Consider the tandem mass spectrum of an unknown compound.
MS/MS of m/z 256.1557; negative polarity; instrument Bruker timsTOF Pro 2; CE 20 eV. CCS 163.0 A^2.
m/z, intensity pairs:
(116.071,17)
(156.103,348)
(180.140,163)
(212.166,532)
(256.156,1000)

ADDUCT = [M-H]-
FORMULA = C13H23NO4
RDBE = 3
GROUPS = carboxylic acid, amide, methoxy, piperidine
SMILES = CCC(OC)C(=O)N1CCCCC1CCC(=O)O
NAME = 3-[1-(2-methoxybutanoyl)piperidin-2-yl]propanoic acid
